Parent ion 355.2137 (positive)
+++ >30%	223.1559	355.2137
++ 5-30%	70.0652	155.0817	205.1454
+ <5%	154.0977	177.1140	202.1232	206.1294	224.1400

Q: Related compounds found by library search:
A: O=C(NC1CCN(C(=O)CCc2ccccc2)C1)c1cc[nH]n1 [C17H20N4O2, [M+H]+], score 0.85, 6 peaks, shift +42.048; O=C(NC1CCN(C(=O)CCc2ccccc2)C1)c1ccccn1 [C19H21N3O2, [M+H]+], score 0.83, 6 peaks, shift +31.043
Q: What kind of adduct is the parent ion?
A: [M+H]+
Q: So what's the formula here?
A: C20H26N4O2
Q: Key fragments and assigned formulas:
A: 223.1559 C11H19N4O+, 206.1294 C11H16N3O+, 205.1454 C11H17N4+, 202.1232 C13H16NO+, 155.0817 C7H11N2O2+, 70.0652 C4H8N+
Q: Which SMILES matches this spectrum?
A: CC(C)n1cnc(C(=O)NC2CCN(C(=O)CCc3ccccc3)C2)c1
Q: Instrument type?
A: Orbitrap ID-X
Q: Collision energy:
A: NCE 20%
